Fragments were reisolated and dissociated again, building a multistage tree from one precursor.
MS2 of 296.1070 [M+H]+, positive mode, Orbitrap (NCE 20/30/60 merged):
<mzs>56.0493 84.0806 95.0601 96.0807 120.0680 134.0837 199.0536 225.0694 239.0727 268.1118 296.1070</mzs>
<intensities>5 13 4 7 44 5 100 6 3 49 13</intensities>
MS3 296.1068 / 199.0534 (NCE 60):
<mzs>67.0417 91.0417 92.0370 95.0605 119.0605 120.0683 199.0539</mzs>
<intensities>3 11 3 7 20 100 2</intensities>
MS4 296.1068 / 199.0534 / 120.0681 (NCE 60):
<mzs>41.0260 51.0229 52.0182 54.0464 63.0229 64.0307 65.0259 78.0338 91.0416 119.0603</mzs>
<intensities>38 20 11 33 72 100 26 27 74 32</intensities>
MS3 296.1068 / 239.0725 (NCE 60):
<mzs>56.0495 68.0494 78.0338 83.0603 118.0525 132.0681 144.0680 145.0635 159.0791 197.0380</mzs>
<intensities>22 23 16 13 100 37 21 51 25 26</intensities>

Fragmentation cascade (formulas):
C13H18N3O3S+, minus C5H7NO gives C8H11N2O2S+, minus CH3O2S gives C7H8N2+
formula	C13H17N3O3S
smiles	S(C)(=O)(=O)c1ccc(N2CCN(C3CC3)C(=O)C2)nc1
name	1-cyclopropyl-4-(5-methanesulfonylpyridin-2-yl)piperazin-2-one
